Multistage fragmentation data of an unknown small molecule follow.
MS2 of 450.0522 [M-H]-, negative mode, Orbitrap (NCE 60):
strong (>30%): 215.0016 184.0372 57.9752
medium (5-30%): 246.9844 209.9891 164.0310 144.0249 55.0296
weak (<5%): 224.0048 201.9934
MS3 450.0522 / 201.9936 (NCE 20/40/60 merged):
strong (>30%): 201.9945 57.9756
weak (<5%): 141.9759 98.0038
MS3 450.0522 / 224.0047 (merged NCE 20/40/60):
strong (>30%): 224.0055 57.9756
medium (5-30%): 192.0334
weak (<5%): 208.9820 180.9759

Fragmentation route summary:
C18H12ClF3N7S-, minus C9H5F3N4 gives C9H7ClN3S-
- What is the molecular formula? C18H13ClF3N7S
- Tentative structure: Cn1c(SCc2nnnn2-c2ccc(C(F)(F)F)cc2)nnc1-c1ccccc1Cl
